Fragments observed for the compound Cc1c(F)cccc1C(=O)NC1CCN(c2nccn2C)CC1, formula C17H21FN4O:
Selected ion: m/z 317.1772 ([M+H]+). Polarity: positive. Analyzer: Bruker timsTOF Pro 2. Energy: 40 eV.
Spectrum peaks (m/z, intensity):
LARGE [over 30%]: 110.072,137.040
MEDIUM [5 to 30%]: 109.045,164.119,136.087,317.179
CCS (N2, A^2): 175.0
